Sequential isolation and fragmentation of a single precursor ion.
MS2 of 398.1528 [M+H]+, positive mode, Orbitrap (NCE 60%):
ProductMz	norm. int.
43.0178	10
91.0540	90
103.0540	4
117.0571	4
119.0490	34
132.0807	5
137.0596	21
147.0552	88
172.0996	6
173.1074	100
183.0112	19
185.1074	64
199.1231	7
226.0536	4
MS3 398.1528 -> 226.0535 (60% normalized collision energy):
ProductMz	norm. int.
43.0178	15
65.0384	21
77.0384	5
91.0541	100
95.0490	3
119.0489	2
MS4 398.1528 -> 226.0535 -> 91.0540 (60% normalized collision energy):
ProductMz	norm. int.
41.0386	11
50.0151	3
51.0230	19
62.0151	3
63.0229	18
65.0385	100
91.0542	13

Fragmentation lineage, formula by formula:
C21H24N3O3S+ -(C11H12N2)-> C10H12NO3S+ -(C3H5NO3S)-> C7H7+
{"formula": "C21H23N3O3S", "smiles": "CC(=O)c1ccc(S(=O)(=O)NCCn2nc(C)c(-c3ccccc3)c2C)cc1"}
